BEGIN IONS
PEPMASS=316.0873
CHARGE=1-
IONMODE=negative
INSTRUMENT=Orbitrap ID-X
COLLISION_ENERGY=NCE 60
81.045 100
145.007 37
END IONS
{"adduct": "[M-H]-", "neutral_mass": "317.0946", "formula": "C14H15N5O2S", "fragments": "145.007 C4H5N2O2S-, 81.045 C4H5N2-", "smiles": "c1ccccc1-n1nc(C)cc1NS(=O)(=O)c1cnn(C)c1"}
